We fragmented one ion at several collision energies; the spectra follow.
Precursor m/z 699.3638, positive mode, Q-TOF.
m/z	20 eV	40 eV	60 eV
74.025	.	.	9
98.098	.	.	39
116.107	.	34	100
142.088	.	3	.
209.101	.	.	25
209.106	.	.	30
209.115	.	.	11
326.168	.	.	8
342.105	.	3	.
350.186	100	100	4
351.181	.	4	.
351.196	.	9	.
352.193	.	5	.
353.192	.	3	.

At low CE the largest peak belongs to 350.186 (C21H24N3O2+); by high CE, 116.107 (C6H14NO+) is largest.
{"adduct": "[2M+H]+", "formula": "C21H23N3O2", "smiles": "CC1CCC(O)CN1C(=O)Nc1c(-c2ccccc2)[nH]c2ccccc12"}
